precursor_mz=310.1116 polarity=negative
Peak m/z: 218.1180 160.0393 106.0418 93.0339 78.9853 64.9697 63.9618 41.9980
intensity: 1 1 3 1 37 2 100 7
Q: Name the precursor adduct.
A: [M-H]-
Q: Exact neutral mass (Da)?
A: 311.1191
Q: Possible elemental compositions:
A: C15H21NO4S (-0.8 ppm), C13H15F2N5O2 (-1.6 ppm), C9H22N5O3PS (+2.5 ppm), C12H19F2NO6 (+2.7 ppm); 17 CHNOPSFCl formulas within 5 ppm
Q: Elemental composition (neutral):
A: C15H21NO4S
Q: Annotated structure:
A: CCCCOc1ccc(C(=O)NC2CCS(=O)(=O)C2)cc1
Q: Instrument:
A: Orbitrap ID-X
Q: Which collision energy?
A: NCE 60%
